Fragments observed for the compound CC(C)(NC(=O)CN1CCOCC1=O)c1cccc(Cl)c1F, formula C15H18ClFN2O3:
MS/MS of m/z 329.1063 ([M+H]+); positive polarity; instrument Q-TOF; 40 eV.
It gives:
strong [> 30 %]: 143.007, 114.056 [C5H8NO2+], 171.038 [C9H9ClF+]. medium [5–30 %]: 86.061 [C4H8NO+], 142.051 [C6H8NO3+].
CCS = 168.7
